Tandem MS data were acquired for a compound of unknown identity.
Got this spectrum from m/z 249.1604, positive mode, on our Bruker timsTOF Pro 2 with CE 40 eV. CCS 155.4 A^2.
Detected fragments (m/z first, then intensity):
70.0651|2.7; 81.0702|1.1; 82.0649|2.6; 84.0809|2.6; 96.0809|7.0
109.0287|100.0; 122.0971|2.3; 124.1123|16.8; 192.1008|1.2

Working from [M+H]+: M = 249.1604 - 1.0073 = 248.1531 Da.
Candidates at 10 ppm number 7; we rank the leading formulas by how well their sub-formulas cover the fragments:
C14H20N2O2 +2.6 ppm, 100%
C9H21ClN6 +6.0 ppm, 98%
C11H21FN2O3 -2.0 ppm, 24%
While C14H20N2O2 and C9H21ClN6 explain an equal share of the peaks, the assignment goes to C14H20N2O2 (+2.6 ppm, RDBE 6).
Assign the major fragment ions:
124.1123 C8H14N+, loss of C6H7NO2
109.0287 C6H5O2+, loss of C8H16N2
96.0809 C6H10N+, loss of C8H11NO2
This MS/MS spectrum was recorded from Cc1occc1C(=O)NC1CCN(C2CC2)CC1, which has the formula C14H20N2O2.
